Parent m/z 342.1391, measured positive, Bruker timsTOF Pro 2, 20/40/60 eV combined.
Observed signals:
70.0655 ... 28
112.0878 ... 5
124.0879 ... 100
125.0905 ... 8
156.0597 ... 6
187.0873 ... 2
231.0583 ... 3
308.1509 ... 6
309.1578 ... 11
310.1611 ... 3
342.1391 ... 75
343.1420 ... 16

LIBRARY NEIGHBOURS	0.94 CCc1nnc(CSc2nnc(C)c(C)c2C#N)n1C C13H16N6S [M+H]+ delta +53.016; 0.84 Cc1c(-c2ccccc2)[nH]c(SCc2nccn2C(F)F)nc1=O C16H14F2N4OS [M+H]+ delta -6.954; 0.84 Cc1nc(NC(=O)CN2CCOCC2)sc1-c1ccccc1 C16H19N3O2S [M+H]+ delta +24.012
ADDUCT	[M+H]+
FORMULA	C17H19N5OS
FRAGMENTS	156.0597 C6H10N3S+, 124.0879 C6H10N3+, 112.0878 C5H10N3+
SMILES	CCc1nnc(CSc2nc(=O)c(C)c(-c3ccccc3)[nH]2)n1C
